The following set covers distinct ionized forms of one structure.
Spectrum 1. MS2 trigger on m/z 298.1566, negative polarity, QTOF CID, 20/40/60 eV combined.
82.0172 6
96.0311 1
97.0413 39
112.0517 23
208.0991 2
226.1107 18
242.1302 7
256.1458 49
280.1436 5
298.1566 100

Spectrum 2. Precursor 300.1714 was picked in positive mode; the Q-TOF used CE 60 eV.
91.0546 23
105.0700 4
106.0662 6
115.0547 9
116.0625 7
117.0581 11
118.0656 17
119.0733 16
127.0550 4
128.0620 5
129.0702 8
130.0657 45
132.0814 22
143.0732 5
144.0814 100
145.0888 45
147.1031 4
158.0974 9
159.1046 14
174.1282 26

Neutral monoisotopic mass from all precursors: 299.1639 from 298.1566 as [M-H]-, 299.1641 from 300.1714 as [M+H]+.
{"formula": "C17H21N3O2", "fragments": "from the [M-H]- precursor, 280.1436 C17H18N3O-; 256.1458 C15H18N3O-; 242.1302 C14H16N3O-; 97.0413 C4H5N2O-; 82.0172 C3H2N2O-", "smiles": "Cc1cc(NC(=O)C(C)Nc2cccc3c2CCCC3)no1"}
